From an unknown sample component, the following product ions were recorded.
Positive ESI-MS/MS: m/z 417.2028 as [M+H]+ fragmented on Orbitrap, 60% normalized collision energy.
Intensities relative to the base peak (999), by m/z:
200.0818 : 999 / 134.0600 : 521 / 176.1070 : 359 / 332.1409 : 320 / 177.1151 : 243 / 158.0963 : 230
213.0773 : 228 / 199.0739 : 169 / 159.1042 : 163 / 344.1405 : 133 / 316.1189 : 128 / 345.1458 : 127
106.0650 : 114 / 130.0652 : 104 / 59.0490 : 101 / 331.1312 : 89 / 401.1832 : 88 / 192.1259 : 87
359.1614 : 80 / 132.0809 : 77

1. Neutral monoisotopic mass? 416.1961
2. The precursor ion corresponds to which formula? C23H25N6O2+
3. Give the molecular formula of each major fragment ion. 213.0773 C11H9N4O+, 177.1151 C11H15NO+, 176.1070 C11H14NO+, 158.0963 C11H12N+, 134.0600 C8H8NO+
4. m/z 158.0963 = C11H12N+
5. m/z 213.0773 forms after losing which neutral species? C12H16N2O
6. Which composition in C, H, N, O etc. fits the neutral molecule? C23H24N6O2
7. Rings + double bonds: 15
8. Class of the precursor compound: Phenylpiperidines
9. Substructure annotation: lactam, alcohol, aniline nitrogen, benzene ring, piperidine, pyrimidine
10. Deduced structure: CN1c2ccccc2C(=O)Nc2cnc(Nc3ccc(N4CCC(O)CC4)cc3)nc21
11. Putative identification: XMD16-5
